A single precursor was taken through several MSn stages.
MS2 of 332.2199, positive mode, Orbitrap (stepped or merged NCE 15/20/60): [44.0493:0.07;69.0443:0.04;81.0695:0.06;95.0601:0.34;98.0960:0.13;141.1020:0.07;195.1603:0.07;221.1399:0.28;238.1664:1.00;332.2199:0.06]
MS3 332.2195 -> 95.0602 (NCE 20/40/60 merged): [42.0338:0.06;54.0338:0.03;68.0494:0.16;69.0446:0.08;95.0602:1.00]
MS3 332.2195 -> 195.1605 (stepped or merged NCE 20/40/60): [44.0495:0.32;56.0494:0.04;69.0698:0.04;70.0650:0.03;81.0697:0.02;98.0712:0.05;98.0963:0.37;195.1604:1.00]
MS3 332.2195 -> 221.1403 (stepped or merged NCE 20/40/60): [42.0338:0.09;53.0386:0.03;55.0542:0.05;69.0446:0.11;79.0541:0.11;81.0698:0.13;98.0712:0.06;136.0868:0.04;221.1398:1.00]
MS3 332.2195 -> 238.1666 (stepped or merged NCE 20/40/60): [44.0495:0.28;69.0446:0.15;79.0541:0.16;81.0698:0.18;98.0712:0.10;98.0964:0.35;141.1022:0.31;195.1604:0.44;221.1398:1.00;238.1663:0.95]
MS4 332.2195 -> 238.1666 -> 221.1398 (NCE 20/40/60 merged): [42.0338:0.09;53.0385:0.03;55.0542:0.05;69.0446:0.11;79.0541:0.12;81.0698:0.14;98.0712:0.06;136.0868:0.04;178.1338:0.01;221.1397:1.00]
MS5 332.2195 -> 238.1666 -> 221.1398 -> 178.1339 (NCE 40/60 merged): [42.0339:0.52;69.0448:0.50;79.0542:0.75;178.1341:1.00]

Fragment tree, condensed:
C16H26N7O+ -(C11H19N5O)-> C5H7N2+
C16H26N7O+ -(C6H7N3O)-> C10H19N4+
C16H26N7O+ -(C5H9N3)-> C11H17N4O+
C16H26N7O+ -(C5H6N2)-> C11H20N5O+ -(H3N)-> C11H17N4O+ -(CHNO)-> C10H16N3+
So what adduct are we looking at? [M+H]+. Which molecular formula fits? C16H25N7O. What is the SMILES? Cc1nc(C)n(CC2CCCN(C(=O)NC(C)c3cn[nH]c3)C2)n1.
